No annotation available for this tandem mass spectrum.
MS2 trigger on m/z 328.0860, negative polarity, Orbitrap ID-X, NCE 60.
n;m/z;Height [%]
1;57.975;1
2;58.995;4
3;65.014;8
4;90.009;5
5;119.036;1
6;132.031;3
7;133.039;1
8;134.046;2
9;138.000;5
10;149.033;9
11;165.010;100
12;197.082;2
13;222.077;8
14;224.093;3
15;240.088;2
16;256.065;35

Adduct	[M-H]-
Neutral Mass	329.0946
Precursor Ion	C15H14N5O2S-
Fragments	256.065 C12H10N5S-, 222.077 C12H8N5-, 58.995 C2H3S-
Diagnostic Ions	134.046 = deprotonated adenine
Formula	C15H15N5O2S
Rdbe	11
Groups	carboxylic acid, aniline nitrogen, thioether, benzene ring, imidazole, pyrimidine
Smiles	CC(Sc1nc2c(N)ncnc2n1Cc1ccccc1)C(=O)O
